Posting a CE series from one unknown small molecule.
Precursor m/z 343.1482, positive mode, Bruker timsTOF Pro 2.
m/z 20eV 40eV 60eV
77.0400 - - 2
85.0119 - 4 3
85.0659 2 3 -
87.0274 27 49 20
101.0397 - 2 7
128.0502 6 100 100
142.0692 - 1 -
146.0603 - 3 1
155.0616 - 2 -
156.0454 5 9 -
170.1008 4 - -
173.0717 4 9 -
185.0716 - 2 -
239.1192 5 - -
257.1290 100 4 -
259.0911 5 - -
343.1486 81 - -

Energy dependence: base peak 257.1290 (C15H17N2O2+) at low CE -> 128.0502 (C9H6N+) at high CE.
{"adduct": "[M+H]+", "fragments": "257.1290 C15H17N2O2+, 128.0502 C9H6N+, 87.0274 C4H7S+", "formula": "C19H22N2O2S", "smiles": "O=C(c1ccc2ccccc2n1)N(CC1CCCO1)C1CCSC1"}
